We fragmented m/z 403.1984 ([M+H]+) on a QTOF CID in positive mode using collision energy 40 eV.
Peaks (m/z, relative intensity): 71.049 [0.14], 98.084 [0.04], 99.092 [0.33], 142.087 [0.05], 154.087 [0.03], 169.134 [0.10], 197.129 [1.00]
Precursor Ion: C20H27N4O5+
Formula: C20H26N4O5
Groups: amide; methoxy; tertiary amine; benzene ring; piperazine
Smiles: COc1ccc(OCc2noc(CN3CCN(C(=O)C4CCCO4)CC3)n2)cc1
